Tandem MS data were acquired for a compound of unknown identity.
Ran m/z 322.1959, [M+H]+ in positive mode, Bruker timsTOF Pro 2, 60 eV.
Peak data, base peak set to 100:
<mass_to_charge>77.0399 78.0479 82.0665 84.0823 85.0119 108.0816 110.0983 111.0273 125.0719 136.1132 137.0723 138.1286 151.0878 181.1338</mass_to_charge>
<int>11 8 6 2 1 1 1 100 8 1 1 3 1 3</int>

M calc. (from [M+H]+): 322.1959 - 1.0073 = 321.1886 Da
Formula: C17H27N3OS, +3.5 ppm, RDBE 6 (one of 19 candidates at 10 ppm).
How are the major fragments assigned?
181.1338 C10H17N2O+, loss of C7H11NS
138.1286 C9H16N+, loss of C8H12N2OS
125.0719 C6H9N2O+, loss of C11H19NS
111.0273 C6H7S+, loss of C11H21N3O
82.0665 C5H8N+, loss of C12H20N2OS
78.0479 C6H6+, loss of C11H22N3OS
77.0399 C6H5+, loss of C11H23N3OS
Fragments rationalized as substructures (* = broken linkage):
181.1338 *C(=O)NC1CCN(CC(=C)C)CC1
138.1286 *C1CCN(CC(=C)C)CC1
125.0719 *C(=O)NC1CCN(*)CC1
111.0273 *Cc1ccc(C)s1
The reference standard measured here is 3-methyl-1-[1-(2-methylprop-2-en-1-yl)piperidin-4-yl]-3-[(5-methylthiophen-2-yl)methyl]urea, C17H27N3OS, CC(=C)CN1CCC(NC(=O)N(C)Cc2ccc(C)s2)CC1.
